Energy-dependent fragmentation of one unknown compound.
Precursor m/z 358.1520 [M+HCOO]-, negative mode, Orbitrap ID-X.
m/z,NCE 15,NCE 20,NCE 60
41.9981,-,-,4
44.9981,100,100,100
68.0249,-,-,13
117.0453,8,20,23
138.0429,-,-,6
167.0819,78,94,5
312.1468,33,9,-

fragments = 312.1468 C16H18N5O2-; 167.0819 C8H11N2O2-; 68.0249 C2H2N3-
formula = C16H19N5O2
smiles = C1CCC(C(=O)NC)N(C(=O)c2ccc(-n3cnnc3)cc2)C1
